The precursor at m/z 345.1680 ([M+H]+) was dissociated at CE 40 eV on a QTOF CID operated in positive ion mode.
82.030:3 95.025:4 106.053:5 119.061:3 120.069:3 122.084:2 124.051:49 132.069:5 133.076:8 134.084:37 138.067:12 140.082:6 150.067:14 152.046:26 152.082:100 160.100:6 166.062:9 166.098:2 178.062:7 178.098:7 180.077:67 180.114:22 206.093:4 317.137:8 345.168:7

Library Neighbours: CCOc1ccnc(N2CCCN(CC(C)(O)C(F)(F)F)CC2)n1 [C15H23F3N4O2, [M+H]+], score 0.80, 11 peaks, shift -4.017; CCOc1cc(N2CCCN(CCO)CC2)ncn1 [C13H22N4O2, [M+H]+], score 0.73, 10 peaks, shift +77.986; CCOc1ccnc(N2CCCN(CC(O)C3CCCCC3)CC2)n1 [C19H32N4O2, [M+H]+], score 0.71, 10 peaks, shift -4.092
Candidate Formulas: C16H20N6O3 (+3.0 ppm), C10H21N10O2P (+6.0 ppm), C11H26F2N6S2 (-6.2 ppm), C13H24N6O3S (-6.8 ppm), C14H30Cl2N2O3 (-7.6 ppm); 57 CHNOPSFCl formulas within 10 ppm
Formula: C16H20N6O3
Fragments: 180.114 C9H14N3O+; 180.077 C8H10N3O2+; 152.082 C7H10N3O+; 152.046 C6H6N3O2+; 150.067 C7H8N3O+; 138.067 C6H8N3O+; 134.084 C8H10N2+; 124.051 C5H6N3O+
Rdbe: 10
Smiles: O=[N+]([O-])c1ccc(N2CCCN(c3nccc(OCC)n3)CC2)nc1
